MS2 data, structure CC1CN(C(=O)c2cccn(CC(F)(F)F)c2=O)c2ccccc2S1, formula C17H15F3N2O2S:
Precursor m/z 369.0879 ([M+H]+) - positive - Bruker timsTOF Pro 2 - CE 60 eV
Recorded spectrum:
Dominant [>30%]: 176.032 [C7H5F3NO+],204.027 [C8H5F3NO2+]
Intermediate [5-30%]: 78.034 [C5H4N+],96.025,101.020,110.022,126.035,128.031,148.038 [C6H5F3N+],156.026,184.021 [C8H4F2NO2+]
Minor [<5%]: 83.011 [C2H2F3+],124.020,134.022,135.032 [C7H5NO2+],152.032
